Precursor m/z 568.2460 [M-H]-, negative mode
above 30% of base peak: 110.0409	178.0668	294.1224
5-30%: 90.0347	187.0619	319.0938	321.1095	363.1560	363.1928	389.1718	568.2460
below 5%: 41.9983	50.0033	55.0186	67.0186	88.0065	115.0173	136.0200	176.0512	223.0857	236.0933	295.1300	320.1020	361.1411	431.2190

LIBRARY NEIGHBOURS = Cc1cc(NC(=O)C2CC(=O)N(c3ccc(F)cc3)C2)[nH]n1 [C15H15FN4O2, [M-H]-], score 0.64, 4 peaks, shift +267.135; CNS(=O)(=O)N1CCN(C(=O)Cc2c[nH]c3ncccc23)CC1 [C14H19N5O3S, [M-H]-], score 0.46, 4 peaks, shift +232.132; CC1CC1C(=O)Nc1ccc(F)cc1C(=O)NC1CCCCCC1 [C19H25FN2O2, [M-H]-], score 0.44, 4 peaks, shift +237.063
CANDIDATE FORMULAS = C19H45Cl2N7O6S (+0.6 ppm), C18H39F3N7O8P (-3.0 ppm), C31H32FN7O3 (-3.1 ppm); 203 CHNOPSFCl formulas within 5 ppm
FORMULA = C31H32FN7O3
DIAGNOSTIC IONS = 41.9983 = cyanate
GROUPS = amide; aniline nitrogen; benzene ring; pyrimidine; aryl fluoride
NAME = CDK9-IN-8
SMILES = N(c1ccc(NC(=O)C2(C(=O)Nc3ccc(F)cc3)CC2)cc1)c1ncc2cc(C(=O)N(C)C)n(C3CCCC3)c2n1
INSTRUMENT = Orbitrap ID-X, MSn scans merged into one pseudo-MS2
COLLISION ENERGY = merged NCE 20/40/45/60
